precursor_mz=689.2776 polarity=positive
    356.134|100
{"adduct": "[2M+Na]+", "neutral_mass": "333.1437", "formula": "C15H19N5O4", "instrument": "Bruker timsTOF Pro 2", "collision_energy": "stepped 20/40/60 eV", "ccs": "258.1"}
